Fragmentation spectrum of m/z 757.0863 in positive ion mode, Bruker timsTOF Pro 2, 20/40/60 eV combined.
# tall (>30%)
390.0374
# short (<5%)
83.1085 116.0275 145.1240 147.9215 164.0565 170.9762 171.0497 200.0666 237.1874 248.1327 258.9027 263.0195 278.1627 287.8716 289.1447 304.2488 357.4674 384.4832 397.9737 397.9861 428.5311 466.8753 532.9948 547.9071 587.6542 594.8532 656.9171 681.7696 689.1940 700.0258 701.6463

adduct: [2M+Na]+
neutral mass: 367.0490
precursor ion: C32H30Cl4N6NaO6+
formula: C16H15Cl2N3O3
rdbe: 10
groups: carboxylic acid; amide; benzene ring; pyrrolidine; pyrazole; aryl chloride
smiles: CC1(C(=O)O)CCN(C(=O)c2ccn(-c3ccc(Cl)c(Cl)c3)n2)C1
